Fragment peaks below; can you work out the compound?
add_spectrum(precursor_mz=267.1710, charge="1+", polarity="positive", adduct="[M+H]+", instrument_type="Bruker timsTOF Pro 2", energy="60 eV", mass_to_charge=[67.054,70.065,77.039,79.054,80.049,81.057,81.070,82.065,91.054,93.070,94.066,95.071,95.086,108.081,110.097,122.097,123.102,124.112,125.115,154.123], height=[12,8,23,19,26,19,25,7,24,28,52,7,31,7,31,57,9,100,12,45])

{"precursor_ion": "C14H23N2O3+", "fragments": "154.123 C9H16NO+, 124.112 C8H14N+, 122.097 C8H12N+, 110.097 C7H12N+, 94.066 C6H8N+", "formula": "C14H22N2O3", "smiles": "COC(=O)C1C2CCCC2CN1CC(=O)NC1CC1"}
